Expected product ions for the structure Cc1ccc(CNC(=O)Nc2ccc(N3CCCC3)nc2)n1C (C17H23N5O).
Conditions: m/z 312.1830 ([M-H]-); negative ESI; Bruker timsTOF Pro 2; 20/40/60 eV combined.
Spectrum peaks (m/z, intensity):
strong (>30%): 162.1045 [C9H12N3-]
medium (5-30%): 107.0489 133.0645
weak (<5%): 163.1129
Ion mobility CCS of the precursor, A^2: 189.9
